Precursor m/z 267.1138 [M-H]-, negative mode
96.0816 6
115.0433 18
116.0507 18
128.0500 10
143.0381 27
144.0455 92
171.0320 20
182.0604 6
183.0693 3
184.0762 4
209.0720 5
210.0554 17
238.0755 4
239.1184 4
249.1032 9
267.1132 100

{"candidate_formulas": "C16H16N2O2 (-0.4 ppm), C11H19F3N2S (-3.8 ppm), C8H21ClN6S (-9.8 ppm); 21 CHNOPSFCl formulas within 10 ppm", "formula": "C16H16N2O2", "precursor_ion": "C16H15N2O2-", "fragments": "171.0320 C10H5NO2-, 144.0455 C9H6NO-, 143.0381 C9H5NO-, 116.0507 C8H6N-, 115.0433 C8H5N-", "rdbe": "10", "smiles": "C(C=C)N(CC=C)C(=O)c1c(O)cnc2ccccc12", "instrument": "Bruker timsTOF Pro 2", "collision_energy": "20/40/60 eV combined", "ccs": "161.0"}
